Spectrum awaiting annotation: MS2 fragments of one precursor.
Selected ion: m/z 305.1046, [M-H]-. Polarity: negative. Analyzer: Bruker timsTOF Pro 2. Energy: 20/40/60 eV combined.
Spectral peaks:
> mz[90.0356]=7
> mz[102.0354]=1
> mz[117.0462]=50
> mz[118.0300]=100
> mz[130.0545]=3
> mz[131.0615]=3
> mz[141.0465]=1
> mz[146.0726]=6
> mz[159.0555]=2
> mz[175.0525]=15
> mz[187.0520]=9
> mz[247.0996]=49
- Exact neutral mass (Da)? 306.1117
- Main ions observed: 187.0520 C10H7N2O2-; 175.0525 C9H7N2O2-; 146.0726 C8H8N3-; 118.0300 C7H4NO-; 117.0462 C7H5N2-; 90.0356 C6H4N-
- Suggest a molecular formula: C17H14N4O2
- Number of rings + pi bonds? 13
- Groups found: amide; nitrile; benzene ring; imidazole
- Structural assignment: N#Cc1ccc(OCC(=O)NCc2nc3ccccc3[nH]2)cc1
- Compound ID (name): N-[(1H-1,3-benzodiazol-2-yl)methyl]-2-(4-cyanophenoxy)acetamide
